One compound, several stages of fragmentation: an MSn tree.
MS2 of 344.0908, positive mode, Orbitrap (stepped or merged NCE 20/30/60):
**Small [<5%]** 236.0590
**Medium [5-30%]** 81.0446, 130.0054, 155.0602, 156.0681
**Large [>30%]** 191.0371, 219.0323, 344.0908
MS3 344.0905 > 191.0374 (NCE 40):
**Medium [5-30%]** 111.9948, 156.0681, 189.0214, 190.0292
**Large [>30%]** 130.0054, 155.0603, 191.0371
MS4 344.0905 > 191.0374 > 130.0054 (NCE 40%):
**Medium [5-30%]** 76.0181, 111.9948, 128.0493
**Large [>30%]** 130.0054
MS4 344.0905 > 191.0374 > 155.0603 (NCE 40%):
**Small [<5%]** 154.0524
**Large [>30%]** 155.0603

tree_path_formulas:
C16H15ClN5O2+ -(C6H7N3O2)-> C10H8ClN2+ -(ClH)-> C10H7N2+
- Precursor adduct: [M+H]+
- Predicted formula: C16H14ClN5O2
- Give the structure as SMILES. O=C(Cn1cccn1)N1CCc2nc3ccc(Cl)cn3c(=O)c2C1
